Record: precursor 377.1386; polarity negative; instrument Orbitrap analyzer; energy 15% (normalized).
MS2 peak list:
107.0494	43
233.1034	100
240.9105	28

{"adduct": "[M+Cl]-", "formula": "C18H22N4O3", "fragments": "233.1034 C11H13N4O2-", "groups": "tertiary amine, nitrile, benzene ring, morpholine", "smiles": "Cc1ccccc1OCc1nc(C#N)c(NCCN2CCOCC2)o1"}
